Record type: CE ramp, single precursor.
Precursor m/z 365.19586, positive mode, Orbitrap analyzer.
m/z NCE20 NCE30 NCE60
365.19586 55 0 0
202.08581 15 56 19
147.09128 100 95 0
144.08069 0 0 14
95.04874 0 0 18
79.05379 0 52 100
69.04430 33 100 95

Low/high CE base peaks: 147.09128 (C9H11N2+) / 79.05379 (C6H7+).
1. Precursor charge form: [M+H-H2O]+
2. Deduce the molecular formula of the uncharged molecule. C21H26N4O3
3. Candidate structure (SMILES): COCCn1ccc2c(C(=O)NC3CC(Cn4cccn4)CC3O)cccc21
